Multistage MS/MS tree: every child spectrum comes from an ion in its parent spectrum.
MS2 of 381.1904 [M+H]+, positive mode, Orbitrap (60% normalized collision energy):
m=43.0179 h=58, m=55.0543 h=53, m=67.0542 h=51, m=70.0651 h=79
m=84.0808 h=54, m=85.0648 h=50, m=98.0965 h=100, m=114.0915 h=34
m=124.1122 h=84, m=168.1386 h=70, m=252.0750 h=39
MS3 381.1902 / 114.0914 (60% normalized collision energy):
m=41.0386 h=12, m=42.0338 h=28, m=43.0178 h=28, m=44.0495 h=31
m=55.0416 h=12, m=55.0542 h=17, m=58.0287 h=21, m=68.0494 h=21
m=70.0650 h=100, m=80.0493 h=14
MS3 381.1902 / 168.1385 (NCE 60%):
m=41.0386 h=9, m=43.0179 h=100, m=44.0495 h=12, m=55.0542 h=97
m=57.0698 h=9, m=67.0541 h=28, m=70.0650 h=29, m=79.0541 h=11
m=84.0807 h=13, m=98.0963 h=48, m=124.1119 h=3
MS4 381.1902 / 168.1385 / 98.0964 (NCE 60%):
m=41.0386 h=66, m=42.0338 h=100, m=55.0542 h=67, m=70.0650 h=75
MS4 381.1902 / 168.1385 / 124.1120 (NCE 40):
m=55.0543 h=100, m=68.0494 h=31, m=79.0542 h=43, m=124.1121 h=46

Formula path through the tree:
C19H24F3N4O+, minus C13H12F3N3 gives C6H12NO+
C19H24F3N4O+, minus C9H6F3N3 gives C10H18NO+, minus C4H6O gives C6H12N+
C19H24F3N4O+, minus C9H6F3N3 gives C10H18NO+, minus C2H4O gives C8H14N+
Formula: C19H23F3N4O
Smiles: FC(F)(F)c1nc(NC2CCN(CC3CCCO3)CC2)c2ccccc2n1
